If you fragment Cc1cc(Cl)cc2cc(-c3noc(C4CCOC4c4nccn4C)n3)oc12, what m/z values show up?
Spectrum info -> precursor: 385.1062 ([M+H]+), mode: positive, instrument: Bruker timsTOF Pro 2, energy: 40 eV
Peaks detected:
ABUNDANT (>30%): 109.040 / 111.056 / 133.077 / 161.072 / 179.082 / 205.017
LESS ABUNDANT (5-30%): 97.029 / 121.076 / 135.093 / 148.064 / 149.072 / 151.087
Ion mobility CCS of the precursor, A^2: 193.4
